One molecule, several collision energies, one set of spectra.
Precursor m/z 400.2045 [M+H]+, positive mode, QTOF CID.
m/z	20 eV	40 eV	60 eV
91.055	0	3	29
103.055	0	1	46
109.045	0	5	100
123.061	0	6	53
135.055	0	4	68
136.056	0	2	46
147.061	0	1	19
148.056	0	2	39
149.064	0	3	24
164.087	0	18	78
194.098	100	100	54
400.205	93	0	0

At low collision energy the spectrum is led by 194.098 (C11H13FNO+); at high energy, 109.045 (C7H6F+) takes over.
FORMULA	C22H26FN3O3
SMILES	NC(=O)CCN(Cc1ccccc1)C(=O)CN1CCOC(c2ccc(F)cc2)C1
